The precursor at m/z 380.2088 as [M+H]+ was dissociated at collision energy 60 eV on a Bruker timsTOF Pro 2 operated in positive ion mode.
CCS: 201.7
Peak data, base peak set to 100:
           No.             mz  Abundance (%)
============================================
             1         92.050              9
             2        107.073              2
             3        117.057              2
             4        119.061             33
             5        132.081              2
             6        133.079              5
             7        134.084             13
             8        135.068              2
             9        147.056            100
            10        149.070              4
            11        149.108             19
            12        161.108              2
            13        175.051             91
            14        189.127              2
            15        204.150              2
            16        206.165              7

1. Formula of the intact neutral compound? C21H25N5O2
2. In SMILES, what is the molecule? Cc1cc(NC(=O)c2ccc3c(c2)[nH]c(=O)n3C)cc(N2CCN(C)CC2)c1
